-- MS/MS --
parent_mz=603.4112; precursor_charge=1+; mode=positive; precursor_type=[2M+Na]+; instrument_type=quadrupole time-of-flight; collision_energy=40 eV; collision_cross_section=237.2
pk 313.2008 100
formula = C16H26N4O
smiles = CCC(C)CC(=O)N(C)CC1CCCN1c1cccnn1
